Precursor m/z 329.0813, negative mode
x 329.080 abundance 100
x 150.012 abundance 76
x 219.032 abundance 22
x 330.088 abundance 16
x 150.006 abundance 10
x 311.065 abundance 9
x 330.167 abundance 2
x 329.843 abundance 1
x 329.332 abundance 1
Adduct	[M-H]-
Candidate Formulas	C16H15ClN4O2 (+0.7 ppm), C13H24ClFO2S2 (-1.4 ppm), C11H18ClF3N4S (-2.1 ppm), C22H15FS (+2.2 ppm), C14H20ClN2O3P (-4.3 ppm); 82 CHNOPSFCl formulas within 10 ppm
Formula	C16H15ClN4O2
Fragments	311.065 C16H12ClN4O-; 150.012 C8H5ClN-
Neutral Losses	H2O (water) to 311.065
Groups	amide; alcohol; benzene ring; indole; pyrazole; aryl chloride
Name	3-chloro-N-[(1S,2R,3R)-3-hydroxy-2-(1H-pyrazol-1-yl)cyclobutyl]-1H-indole-2-carboxamide
Smiles	O=C(NC1CC(O)C1n1cccn1)c1[nH]c2ccccc2c1Cl
Instrument	Bruker timsTOF Pro 2
Collision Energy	stepped 20/40/60 eV
Ccs	182.8
